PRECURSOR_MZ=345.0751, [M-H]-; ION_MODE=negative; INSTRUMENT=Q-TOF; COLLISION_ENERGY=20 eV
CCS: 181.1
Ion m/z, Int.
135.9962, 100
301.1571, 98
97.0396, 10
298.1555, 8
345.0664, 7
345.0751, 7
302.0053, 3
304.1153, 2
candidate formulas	C13H21ClF2O4S (+1.9 ppm), C11H20F2N2O4S2 (-2.5 ppm), C16H15ClN4O3 (-2.6 ppm), C18H15FO6 (-8.4 ppm); 109 CHNOPSFCl formulas within 10 ppm
formula	C16H15ClN4O3
precursor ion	C16H14ClN4O3-
smiles	Cn1cc(OC2COCC2NC(=O)c2cc(C#N)ccc2Cl)cn1
